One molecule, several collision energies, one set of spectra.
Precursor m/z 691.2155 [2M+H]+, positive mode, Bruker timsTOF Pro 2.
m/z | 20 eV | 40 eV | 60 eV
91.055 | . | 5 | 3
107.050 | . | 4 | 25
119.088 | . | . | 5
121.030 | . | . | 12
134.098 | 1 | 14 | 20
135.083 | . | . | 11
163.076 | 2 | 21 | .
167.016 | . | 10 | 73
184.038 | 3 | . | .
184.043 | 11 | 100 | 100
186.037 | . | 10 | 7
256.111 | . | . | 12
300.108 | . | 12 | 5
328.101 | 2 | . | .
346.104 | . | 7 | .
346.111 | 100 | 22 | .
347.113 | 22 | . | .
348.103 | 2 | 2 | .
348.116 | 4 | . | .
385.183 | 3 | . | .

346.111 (C18H20NO4S+) dominates at low energy and 184.043 (C8H10NO2S+) at high energy.
Fragmentation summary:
346.111 C18H20NO4S+, 186.037 C11H8NS+, 184.043 C8H10NO2S+, 167.016 C8H7O2S+, 163.076 C10H11O2+, 134.098 C9H12N+, 107.050 C7H7O+
From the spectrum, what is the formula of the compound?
C18H19NO4S
Best-matching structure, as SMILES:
CCC(NC(=O)c1ccc(S(C)=O)cc1)(C(=O)O)c1ccccc1
